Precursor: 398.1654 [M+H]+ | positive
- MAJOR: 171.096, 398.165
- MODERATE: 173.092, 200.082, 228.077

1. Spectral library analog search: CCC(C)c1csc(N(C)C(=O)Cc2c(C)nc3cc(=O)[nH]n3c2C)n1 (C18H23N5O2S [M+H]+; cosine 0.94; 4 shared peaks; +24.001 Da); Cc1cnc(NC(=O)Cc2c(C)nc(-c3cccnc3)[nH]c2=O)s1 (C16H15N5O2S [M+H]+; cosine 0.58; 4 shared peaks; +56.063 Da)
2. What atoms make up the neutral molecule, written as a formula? C20H23N5O2S
3. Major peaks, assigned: 228.077 C12H10N3O2+; 200.082 C11H10N3O+; 171.096 C8H15N2S+
4. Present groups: amide, pyridine, thiazole, pyrimidine
5. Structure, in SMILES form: CCCc1nc(NC(=O)Cc2c(C)nc(-c3cccnc3)[nH]c2=O)sc1CC
6. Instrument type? Bruker timsTOF Pro 2
7. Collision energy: 20 eV
8. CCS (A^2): 203.2
